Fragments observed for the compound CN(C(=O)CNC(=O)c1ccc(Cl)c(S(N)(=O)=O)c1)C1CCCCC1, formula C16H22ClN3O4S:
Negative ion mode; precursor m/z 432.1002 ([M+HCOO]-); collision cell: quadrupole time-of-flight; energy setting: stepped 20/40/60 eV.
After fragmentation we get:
77.9650 (5, NO2S-), 79.9807 (4, H2NO2S-), 153.9948 (4), 189.9735 (14, C6H5ClNO2S-), 193.0072 (3, C8H5N2O2S-), 228.9833 (7, C8H6ClN2O2S-), 272.9753 (19, C9H6ClN2O4S-), 386.0960 (100, C16H21ClN3O4S-)
